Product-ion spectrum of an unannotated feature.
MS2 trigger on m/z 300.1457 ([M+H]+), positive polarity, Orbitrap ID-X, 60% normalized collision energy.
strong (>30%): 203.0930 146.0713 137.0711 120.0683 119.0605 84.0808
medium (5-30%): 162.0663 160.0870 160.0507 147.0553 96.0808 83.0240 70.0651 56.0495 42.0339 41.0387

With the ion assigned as [M+H]+, the free molecule has mass 300.1457 - 1.0073 = 299.1384.
There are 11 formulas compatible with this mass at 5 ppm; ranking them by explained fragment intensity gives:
C15H17N5O2 +0.7 ppm, 100%
C12H18FN5O3 -3.2 ppm, 88%
C13H22N3O3P -4.9 ppm, 88%
C7H19ClFN9O -0.3 ppm, 71%
On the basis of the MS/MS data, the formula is C15H17N5O2 (+0.7 ppm; 10 rings and double bonds).
Fragment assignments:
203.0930 C10H11N4O+, loss of C5H7NO
162.0663 C8H8N3O+, loss of C7H10N2O
146.0713 C8H8N3+, loss of C7H10N2O2
137.0711 C7H9N2O+, loss of C8H9N3O
120.0683 C7H8N2+, loss of C8H10N3O2
119.0605 C7H7N2+, loss of C8H11N3O2
84.0808 C5H10N+, loss of C10H8N4O2
56.0495 C3H6N+, loss of C12H12N4O2
42.0339 C2H4N+, loss of C13H14N4O2
This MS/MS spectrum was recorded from Cc1noc(-c2ccc(N3CCN(C4CC4)C(=O)C3)nc2)n1, which has the formula C15H17N5O2.
